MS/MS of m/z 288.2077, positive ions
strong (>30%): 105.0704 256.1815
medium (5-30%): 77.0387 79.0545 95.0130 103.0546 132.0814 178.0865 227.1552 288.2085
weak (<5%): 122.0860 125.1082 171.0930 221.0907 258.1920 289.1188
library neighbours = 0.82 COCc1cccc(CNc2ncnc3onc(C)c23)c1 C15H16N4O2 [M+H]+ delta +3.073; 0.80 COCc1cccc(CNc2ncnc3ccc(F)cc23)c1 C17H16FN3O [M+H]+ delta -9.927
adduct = [M+H]+
formula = C17H25N3O
smiles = COCc1cccc(CNCc2c[nH]nc2C(C)(C)C)c1
instrument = Bruker timsTOF Pro 2
collision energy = stepped 20/40/60 eV
ccs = 162.6
